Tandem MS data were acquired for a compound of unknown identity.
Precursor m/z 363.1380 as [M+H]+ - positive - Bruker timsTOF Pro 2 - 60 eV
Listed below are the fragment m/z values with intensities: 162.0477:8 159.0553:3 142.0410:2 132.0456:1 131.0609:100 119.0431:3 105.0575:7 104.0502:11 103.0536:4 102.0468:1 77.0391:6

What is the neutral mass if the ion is [M+H]+? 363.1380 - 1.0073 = 362.1307 Da.
Elemental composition C16H16F2N6O2 (+1.2 ppm, RDBE 11), picked from 105 formulas within 10 ppm.
The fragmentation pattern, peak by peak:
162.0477 C5H6F2N3O+, loss of C11H11N3O
159.0553 C9H7N2O+, loss of C7H10F2N4O
131.0609 C8H7N2+, loss of C8H10F2N4O2
77.0391 C6H5+, loss of C10H12F2N6O2; phenyl
Candidate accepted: O=C(Cc1ccc2[nH]ncc2c1)N1CCn2c(nn(CC(F)F)c2=O)C1, C16H16F2N6O2.
